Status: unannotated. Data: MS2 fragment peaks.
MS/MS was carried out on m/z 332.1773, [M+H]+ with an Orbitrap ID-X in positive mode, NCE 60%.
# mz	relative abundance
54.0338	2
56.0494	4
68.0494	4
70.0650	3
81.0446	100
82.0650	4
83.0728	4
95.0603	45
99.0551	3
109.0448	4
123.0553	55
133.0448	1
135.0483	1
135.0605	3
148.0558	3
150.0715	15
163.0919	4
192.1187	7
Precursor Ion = C18H23FN3O2+
Fragments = 123.0553 C6H7N2O+; 95.0603 C5H7N2+; 81.0446 C4H5N2+
Formula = C18H22FN3O2
Groups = amide; alcohol; benzene ring; piperidine; imidazole; aryl fluoride
Smiles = O=C(CCc1cnc[nH]1)N1CCC(O)(Cc2ccccc2F)CC1
Name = 1-{4-[(2-fluorophenyl)methyl]-4-hydroxypiperidin-1-yl}-3-(1H-imidazol-4-yl)propan-1-one
